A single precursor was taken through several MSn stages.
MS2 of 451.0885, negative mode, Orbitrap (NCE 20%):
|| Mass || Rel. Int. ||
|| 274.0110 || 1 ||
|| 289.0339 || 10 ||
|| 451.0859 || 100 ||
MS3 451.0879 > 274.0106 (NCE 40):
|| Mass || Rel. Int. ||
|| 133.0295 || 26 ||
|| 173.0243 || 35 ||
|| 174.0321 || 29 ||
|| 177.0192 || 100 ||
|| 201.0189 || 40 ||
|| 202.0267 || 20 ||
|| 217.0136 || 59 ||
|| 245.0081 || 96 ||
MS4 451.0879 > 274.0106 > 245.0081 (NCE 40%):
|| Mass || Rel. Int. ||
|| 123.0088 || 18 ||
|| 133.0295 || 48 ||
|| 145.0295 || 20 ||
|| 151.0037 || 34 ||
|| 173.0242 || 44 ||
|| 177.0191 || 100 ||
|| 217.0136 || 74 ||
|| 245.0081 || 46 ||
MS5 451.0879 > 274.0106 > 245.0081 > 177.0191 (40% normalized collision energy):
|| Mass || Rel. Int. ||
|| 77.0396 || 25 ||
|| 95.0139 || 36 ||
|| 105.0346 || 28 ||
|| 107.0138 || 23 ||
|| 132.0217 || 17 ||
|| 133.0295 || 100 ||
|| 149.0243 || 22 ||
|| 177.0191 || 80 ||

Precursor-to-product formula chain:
C20H19O12- -(C7H13O5)-> C13H6O7- -(CHO)-> C12H5O6-
How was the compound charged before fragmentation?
[M-H]-
Q: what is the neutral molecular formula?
C20H20O12
Ontology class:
Benzopyrans / 1-benzopyrans
Structural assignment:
COc1c(OC2OC(CO)C(O)C(O)C2O)cc(O)c2c(=O)c3c(O)ccc(O)c3oc12
